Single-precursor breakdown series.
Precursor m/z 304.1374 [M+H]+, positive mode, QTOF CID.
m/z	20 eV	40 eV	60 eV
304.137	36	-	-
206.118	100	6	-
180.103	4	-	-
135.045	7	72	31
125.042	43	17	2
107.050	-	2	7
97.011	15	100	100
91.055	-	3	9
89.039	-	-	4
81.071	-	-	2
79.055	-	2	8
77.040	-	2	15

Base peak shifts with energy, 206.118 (C12H16NO2+) first, then 97.011 (C5H5S+) at the top of the ramp.
{"formula": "C17H21NO2S", "smiles": "c1c(CN(CC)C(C)Cc2ccsc2)cccc1C(=O)O"}
